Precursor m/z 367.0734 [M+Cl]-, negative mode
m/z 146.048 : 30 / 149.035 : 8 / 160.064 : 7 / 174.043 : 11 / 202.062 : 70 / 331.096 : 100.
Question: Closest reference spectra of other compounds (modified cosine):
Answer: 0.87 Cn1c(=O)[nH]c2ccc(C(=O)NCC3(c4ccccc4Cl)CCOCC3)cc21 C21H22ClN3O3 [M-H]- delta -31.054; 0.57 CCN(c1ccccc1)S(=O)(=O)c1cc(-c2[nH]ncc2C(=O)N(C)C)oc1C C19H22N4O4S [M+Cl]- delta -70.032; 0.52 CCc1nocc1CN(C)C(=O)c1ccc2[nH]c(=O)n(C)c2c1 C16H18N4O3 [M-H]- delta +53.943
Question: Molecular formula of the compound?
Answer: C16H17ClN4O2
Question: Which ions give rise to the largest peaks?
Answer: 331.096 C16H16ClN4O2-, 202.062 C10H8N3O2-
Question: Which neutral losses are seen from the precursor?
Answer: ClH (hydrogen chloride) to 331.096
Question: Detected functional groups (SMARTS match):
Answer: amide; benzene ring; imidazole; aryl chloride
Question: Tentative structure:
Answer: CN(Cc1cc(Cl)cn1C)C(=O)c1ccc2[nH]c(=O)n(C)c2c1
Question: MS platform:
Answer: Orbitrap ID-X, MSn scans merged into one pseudo-MS2
Question: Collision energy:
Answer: merged NCE 15/20/40/60
